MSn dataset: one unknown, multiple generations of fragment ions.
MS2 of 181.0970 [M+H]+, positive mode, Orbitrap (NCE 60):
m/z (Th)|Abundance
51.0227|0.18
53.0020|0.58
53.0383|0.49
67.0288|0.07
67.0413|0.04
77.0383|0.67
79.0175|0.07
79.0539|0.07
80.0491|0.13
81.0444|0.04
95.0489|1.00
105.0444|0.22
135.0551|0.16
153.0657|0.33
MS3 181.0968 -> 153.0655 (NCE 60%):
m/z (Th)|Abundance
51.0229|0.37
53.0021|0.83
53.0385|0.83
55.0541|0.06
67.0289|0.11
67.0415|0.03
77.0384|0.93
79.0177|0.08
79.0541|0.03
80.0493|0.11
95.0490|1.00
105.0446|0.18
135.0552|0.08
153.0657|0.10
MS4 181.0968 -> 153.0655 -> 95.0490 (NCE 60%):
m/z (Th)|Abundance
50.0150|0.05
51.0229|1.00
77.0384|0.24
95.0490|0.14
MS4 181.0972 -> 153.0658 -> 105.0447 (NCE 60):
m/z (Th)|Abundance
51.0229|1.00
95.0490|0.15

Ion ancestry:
C9H13N2O2+ -(C2H4)-> C7H9N2O2+ -(CH2N2O)-> C6H7O+
C9H13N2O2+ -(C2H4)-> C7H9N2O2+ -(CH4O2)-> C6H5N2+
Question: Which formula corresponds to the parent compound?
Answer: C9H12N2O2
Question: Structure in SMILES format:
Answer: CCn1nc(C2CC2)cc1C(=O)O
